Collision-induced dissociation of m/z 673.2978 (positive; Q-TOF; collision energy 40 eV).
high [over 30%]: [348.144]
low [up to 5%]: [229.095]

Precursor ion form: [2M+Na]+. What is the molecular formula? C17H19N5O2. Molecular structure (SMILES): O=C1CC2(CCCCC2)C(=O)N1Cc1nnnn1-c1ccccc1.
